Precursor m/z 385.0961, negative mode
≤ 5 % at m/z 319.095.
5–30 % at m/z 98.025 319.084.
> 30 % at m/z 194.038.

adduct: [M+HCOO]-
candidate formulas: C10H18F5N2O3P (+1.1 ppm), C16H21Cl2F3 (+1.9 ppm), C17H13FN4O3 (+2.1 ppm), C16H18ClFN2O3 (-3.2 ppm); 90 CHNOPSFCl formulas within 10 ppm
formula: C16H18ClFN2O3
fragments: 319.084 C16H16ClN2O3-; 194.038 C10H9ClNO-; 98.025 C4H4NO2-
rdbe: 8
smiles: CC(C)(C(=O)NCCN1C(=O)CCC1=O)c1ccc(Cl)cc1F
instrument: Bruker timsTOF Pro 2
collision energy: 40 eV
ccs: 181.3
